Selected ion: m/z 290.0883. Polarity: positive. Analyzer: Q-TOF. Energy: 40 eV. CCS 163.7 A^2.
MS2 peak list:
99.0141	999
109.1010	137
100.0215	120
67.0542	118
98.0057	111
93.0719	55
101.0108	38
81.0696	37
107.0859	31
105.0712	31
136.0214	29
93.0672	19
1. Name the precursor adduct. [M+H]+
2. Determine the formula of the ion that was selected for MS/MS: C12H20NO3S2+
3. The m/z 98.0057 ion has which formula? C4H4NS+
4. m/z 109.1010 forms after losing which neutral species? C4H7NO3S2
5. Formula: C12H19NO3S2
6. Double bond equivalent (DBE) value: 4
7. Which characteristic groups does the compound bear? alcohol, thiazole
8. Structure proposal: CC1CCC(O)(CS(=O)(=O)Cc2nccs2)CC1
9. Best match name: 4-methyl-1-{[(1,3-thiazol-2-yl)methanesulfonyl]methyl}cyclohexan-1-ol
